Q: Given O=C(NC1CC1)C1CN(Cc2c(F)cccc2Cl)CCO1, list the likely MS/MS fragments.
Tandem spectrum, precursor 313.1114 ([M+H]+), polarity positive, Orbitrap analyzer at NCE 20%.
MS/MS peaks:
+++ (over 30%) | 313.111 228.058
++ (5 to 30%) | 143.006
+ (up to 5%) | 86.060
